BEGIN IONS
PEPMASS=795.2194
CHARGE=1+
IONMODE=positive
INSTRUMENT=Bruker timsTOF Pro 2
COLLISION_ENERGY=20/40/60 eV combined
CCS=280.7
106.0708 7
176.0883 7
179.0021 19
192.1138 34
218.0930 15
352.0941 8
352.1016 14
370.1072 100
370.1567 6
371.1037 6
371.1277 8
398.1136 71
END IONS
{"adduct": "[2M+H]+", "formula": "C18H16ClN7O2", "precursor_ion": "C36H33Cl2N14O4+", "fragments": "218.0930 C11H12N3O2+, 192.1138 C10H14N3O+", "rdbe": "14", "smiles": "Cc1c(NC(=O)c2ccc(-n3cnnn3)cc2Cl)cccc1N1CCNC1=O"}
